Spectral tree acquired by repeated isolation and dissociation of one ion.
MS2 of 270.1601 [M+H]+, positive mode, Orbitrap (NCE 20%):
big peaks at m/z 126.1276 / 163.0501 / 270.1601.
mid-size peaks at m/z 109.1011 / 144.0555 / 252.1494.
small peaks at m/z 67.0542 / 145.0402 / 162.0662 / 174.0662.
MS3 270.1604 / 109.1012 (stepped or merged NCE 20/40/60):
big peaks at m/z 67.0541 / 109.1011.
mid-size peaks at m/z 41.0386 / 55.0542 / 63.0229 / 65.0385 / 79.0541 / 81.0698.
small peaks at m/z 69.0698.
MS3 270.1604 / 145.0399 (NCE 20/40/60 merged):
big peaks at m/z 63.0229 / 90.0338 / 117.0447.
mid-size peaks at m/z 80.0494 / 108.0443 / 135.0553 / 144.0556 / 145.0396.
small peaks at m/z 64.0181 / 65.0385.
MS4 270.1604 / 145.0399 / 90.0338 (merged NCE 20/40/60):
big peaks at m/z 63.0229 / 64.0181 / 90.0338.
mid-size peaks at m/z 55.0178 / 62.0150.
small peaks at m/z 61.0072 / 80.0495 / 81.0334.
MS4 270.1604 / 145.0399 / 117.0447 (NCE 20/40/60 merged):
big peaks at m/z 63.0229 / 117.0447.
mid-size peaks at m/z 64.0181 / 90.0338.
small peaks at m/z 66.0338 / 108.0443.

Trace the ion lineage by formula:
C16H20N3O+, minus C8H7N3O gives C8H13+
C16H20N3O+, minus C8H15N gives C8H5N2O+, minus C2HNO gives C6H4N+
C16H20N3O+, minus C8H15N gives C8H5N2O+, minus CO gives C7H5N2+
Provide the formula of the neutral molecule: C16H19N3O
Connectivity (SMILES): O=C(c1c[nH]c2cccnc12)N1CCCC1C1CCC1
